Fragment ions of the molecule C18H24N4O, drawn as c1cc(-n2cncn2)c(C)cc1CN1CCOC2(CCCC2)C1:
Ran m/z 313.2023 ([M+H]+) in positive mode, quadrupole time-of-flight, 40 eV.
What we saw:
strong (>30%): 118.066 [C8H8N+] 145.077 172.088 [C10H10N3+]
medium (5-30%): 91.055 [C7H7+] 117.058 [C8H7N+]
Ion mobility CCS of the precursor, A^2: 181.8
